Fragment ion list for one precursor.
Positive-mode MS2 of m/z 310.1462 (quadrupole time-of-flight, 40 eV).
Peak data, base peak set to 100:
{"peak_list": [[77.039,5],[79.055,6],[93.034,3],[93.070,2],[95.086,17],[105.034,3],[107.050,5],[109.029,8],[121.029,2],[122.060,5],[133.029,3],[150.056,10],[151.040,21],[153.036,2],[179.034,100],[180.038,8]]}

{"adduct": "[M+H]+", "formula": "C16H20FNO4", "smiles": "O=C(O)COc1cccc(C(=O)NCC2CCCC(F)C2)c1", "name": "2-(3-{[(3-fluorocyclohexyl)methyl]carbamoyl}phenoxy)acetic acid"}
